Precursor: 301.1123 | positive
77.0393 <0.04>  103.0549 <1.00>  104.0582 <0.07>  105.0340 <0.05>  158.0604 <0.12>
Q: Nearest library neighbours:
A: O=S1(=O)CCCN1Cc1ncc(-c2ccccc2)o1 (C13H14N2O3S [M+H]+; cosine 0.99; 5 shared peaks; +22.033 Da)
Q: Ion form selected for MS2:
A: [M+H]+
Q: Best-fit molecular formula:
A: C15H16N4OS
Q: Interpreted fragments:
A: 158.0604 C10H8NO+, 77.0393 C6H5+
Q: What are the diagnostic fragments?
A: 77.0393 = phenyl
Q: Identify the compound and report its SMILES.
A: CC(C)c1nc(SCc2ncc(-c3ccccc3)o2)n[nH]1
Q: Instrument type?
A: Bruker timsTOF Pro 2
Q: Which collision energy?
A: 40 eV
Q: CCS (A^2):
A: 174.6
